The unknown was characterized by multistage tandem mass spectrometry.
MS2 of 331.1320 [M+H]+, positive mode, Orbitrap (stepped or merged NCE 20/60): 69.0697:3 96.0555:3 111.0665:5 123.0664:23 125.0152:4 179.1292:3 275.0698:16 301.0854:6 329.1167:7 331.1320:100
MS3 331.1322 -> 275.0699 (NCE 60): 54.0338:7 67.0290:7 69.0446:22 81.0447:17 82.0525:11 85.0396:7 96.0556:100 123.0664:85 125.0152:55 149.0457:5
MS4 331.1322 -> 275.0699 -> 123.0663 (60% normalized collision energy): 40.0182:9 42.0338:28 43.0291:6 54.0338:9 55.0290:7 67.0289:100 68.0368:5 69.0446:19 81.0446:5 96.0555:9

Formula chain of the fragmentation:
C17H20ClN4O+ -(C4H8)-> C13H12ClN4O+ -(C8H5ClO)-> C5H7N4+
formula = C17H19ClN4O
smiles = O=C(Cc1ccc(Cl)cc1)Nc1cnc(N2CCCCC2)nc1
name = 2-(4-CHLOROPHENYL)-N-[2-(PIPERIDIN-1-YL)PYRIMIDIN-5-YL]ACETAMIDE
